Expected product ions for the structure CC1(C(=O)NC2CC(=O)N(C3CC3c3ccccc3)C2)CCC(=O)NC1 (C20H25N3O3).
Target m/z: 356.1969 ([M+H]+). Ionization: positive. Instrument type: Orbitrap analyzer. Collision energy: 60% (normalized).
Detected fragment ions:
| m/z | rel. int. | ion |
|---|---|---|
| 200.108 | 10 | C13H14NO+ |
| 174.055 | 25 | C10H8NO2+ |
| 172.113 | 34 | C12H14N+ |
| 147.044 | 11 | C9H7O2+ |
| 117.070 | 100 | C9H9+ |
| 115.054 | 25 | C9H7+ |
| 112.076 | 12 | C6H10NO+ |
| 105.070 | 15 | C8H9+ |
| 96.045 | 15 | C5H6NO+ |
| 91.054 | 78 | C7H7+ |
| 84.044 | 21 | C4H6NO+ |
| 55.018 | 7 | C3H3O+ |
